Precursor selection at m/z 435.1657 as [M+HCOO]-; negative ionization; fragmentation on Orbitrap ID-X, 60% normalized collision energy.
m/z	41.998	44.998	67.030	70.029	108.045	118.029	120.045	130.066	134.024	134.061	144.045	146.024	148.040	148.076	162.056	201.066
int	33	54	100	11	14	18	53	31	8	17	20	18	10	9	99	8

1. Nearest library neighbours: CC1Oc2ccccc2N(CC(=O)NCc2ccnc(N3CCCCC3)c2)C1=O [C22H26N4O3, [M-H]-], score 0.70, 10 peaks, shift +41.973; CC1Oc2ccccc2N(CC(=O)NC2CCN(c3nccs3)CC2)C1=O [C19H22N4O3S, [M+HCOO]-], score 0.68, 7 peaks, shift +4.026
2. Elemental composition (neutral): C22H22N4O3
3. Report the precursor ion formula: C23H23N4O5-
4. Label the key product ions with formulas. 162.056 C9H8NO2-, 146.024 C8H4NO2-, 144.045 C9H6NO-, 130.066 C9H8N-, 120.045 C7H6NO-, 118.029 C7H4NO-, 67.030 C3H3N2-, 41.998 CNO-
5. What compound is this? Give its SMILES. CC1Oc2ccccc2N(CC(=O)NCc2ccccc2Cn2ccnc2)C1=O
